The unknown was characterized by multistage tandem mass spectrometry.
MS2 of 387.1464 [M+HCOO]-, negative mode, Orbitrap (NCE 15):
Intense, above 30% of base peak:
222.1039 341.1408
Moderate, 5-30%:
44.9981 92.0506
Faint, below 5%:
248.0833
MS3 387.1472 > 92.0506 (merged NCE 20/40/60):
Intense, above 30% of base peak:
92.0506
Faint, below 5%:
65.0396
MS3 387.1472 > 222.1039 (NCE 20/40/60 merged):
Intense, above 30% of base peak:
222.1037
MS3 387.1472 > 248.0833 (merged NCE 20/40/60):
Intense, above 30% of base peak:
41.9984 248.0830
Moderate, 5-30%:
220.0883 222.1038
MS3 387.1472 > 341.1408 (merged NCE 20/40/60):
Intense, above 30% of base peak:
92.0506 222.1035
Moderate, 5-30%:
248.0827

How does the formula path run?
C22H19N4O3- -(C16H13N3O3)-> C6H6N-
C22H19N4O3- -(C8H7NO3)-> C14H12N3-
C22H19N4O3- -(C7H9NO2)-> C15H10N3O-
C22H19N4O3- -(CH2O2)-> C21H17N4O-
{"formula": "C21H18N4O", "smiles": "Cc1ccn2cc(-c3cccc(NC(=O)Nc4ccccc4)c3)nc2c1"}
